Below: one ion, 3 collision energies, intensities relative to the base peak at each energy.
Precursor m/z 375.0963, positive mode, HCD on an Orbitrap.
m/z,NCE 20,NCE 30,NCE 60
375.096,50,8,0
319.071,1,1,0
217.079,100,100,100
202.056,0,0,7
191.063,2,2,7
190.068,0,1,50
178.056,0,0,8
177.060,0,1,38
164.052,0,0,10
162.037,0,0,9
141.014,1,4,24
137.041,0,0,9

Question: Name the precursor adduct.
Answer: [M+H]+
Question: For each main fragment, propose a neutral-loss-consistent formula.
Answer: 217.079 C12H13N2S+, 190.068 C11H12NS+, 141.014 C7H3F2O+
Question: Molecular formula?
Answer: C19H16F2N2O2S
Question: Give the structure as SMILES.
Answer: Cc1ccc(C)c2sc(N3CC(OC(=O)c4c(F)cccc4F)C3)nc12
